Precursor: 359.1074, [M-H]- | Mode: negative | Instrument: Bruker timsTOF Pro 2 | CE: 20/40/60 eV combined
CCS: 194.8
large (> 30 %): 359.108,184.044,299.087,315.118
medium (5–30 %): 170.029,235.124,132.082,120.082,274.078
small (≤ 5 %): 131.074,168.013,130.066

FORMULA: C18H20N2O4S
SMILES: CN(C)c1ccc(S(=O)(=O)Nc2ccc(C3CC3C(=O)O)cc2)cc1
NAME: rac-(1R,2R)-2-{4-[4-(dimethylamino)benzenesulfonamido]phenyl}cyclopropane-1-carboxylic acid
